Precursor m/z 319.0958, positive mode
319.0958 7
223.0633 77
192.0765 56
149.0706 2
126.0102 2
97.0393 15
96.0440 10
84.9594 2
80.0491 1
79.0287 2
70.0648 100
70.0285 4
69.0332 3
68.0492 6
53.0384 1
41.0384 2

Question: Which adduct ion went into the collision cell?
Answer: [M+H]+
Question: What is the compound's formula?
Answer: C15H15ClN4O2
Question: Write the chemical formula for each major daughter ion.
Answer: 223.0633 C11H12ClN2O+, 192.0765 C9H10N3O2+, 97.0393 C4H5N2O+, 96.0440 C5H6NO+, 70.0648 C4H8N+, 70.0285 C3H4NO+, 69.0332 C4H5O+, 68.0492 C4H6N+
Question: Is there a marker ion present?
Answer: 70.0648 = pyrrolinium (proline/pyrrolidine immonium)
Question: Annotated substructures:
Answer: urea, benzene ring, pyrrolidine, pyrimidine, aryl chloride
Question: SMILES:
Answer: O=C(Nc1ccc(Cl)cc1)N1CCC(Oc2ccncn2)C1
Question: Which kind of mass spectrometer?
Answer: Orbitrap ID-X
Question: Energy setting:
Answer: NCE 15/20/60 merged
